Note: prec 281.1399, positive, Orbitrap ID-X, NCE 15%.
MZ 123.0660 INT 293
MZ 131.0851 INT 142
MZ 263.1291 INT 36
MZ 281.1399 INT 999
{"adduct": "[M+H]+", "formula": "C16H16N4O", "rdbe": "11", "smiles": "Cn1cc(C#N)c(NC(=O)C2CCc3ccccc3C2)n1"}
